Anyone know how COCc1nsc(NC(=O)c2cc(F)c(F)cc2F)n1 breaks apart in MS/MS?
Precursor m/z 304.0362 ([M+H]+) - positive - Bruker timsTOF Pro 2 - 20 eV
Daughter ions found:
strong (>30%): 304.0365 272.0107
medium (5-30%): 244.9992 217.9888 159.0059
weak (<5%): 290.0212
